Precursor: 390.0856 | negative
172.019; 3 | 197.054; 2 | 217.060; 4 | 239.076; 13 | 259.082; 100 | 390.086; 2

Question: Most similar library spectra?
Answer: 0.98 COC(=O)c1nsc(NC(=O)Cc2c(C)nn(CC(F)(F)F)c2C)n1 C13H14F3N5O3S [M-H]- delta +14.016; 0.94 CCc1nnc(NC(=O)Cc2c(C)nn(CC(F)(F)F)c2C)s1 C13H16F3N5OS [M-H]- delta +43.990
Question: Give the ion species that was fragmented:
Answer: [M-H]-
Question: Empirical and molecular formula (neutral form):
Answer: C14H16F3N5O3S
Question: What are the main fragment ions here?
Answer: 217.060 C9H8F3N2O-, 172.019 C5H6N3O2S-
Question: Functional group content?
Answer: ester, amide, pyrazole, trifluoromethyl
Question: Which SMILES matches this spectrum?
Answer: CCOC(=O)c1nnc(NC(=O)Cc2c(C)nn(CC(F)(F)F)c2C)s1
Question: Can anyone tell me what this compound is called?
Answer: ethyl 5-{2-[3,5-dimethyl-1-(2,2,2-trifluoroethyl)-1H-pyrazol-4-yl]acetamido}-1,3,4-thiadiazole-2-carboxylate
Question: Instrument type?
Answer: Bruker timsTOF Pro 2
Question: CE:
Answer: 40 eV
Question: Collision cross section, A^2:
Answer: 195.0
